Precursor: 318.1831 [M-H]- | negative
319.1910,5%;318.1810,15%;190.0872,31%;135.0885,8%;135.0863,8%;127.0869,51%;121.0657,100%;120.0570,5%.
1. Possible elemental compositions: C17H25N3O3 (+2.5 ppm), C16H30ClNO3 (-3.3 ppm), C17H25F4N (-6.1 ppm), C10H22FN9O2 (+7.3 ppm); 16 CHNOPSFCl formulas within 10 ppm
2. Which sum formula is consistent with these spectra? C17H25N3O3
3. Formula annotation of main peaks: 190.0872 C11H12NO2-, 127.0869 C6H11N2O-, 121.0657 C8H9O-, 120.0570 C6H6N3-
4. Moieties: lactam, phenol, urea, benzene ring, piperazine
5. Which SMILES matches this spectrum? c1(CCNC(=O)N2CC(=O)N(C)C(C)C2)cc(C)c(O)c(C)c1
6. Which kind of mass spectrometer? Bruker timsTOF Pro 2
7. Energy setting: 40 eV
8. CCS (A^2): 174.0
